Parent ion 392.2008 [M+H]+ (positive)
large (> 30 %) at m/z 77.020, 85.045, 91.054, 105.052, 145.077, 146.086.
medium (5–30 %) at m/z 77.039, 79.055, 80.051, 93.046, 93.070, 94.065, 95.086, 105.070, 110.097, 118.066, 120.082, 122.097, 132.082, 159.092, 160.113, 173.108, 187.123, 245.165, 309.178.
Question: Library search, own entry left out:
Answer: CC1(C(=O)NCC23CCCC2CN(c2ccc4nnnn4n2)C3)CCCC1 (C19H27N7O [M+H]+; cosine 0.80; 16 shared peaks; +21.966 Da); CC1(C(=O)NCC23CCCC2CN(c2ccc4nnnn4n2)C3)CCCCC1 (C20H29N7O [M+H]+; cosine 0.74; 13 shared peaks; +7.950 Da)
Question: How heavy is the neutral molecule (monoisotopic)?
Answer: 391.1932
Question: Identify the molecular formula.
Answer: C18H23F2N7O
Question: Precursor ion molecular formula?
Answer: C18H24F2N7O+
Question: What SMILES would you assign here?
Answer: CC1(C(=O)NCC23CCCC2CN(c2ccc4nnnn4n2)C3)CC(F)(F)C1
Question: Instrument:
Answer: Bruker timsTOF Pro 2
Question: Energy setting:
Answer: 60 eV
Question: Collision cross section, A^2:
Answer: 186.3
